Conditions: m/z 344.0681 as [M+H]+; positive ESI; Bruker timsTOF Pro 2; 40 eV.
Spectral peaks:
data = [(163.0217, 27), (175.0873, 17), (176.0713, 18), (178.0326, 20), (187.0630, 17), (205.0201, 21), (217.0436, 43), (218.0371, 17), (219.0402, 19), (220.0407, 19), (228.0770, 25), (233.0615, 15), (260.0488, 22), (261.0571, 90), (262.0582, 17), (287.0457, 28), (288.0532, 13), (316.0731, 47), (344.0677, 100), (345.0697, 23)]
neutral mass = 343.0602
precursor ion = C14H13F3N3O2S+
fragments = 316.0731 C13H13F3N3OS+; 287.0457 C12H10F3N2OS+; 260.0488 C12H10N3O2S+
neutral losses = CO (carbon monoxide) to 316.0731
formula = C14H12F3N3O2S
rdbe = 9
groups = lactam, aniline nitrogen, benzene ring, thiazole, trifluoromethyl
smiles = Cc1sc(NCC(F)(F)F)nc1-c1ccc2c(c1)NC(=O)CO2
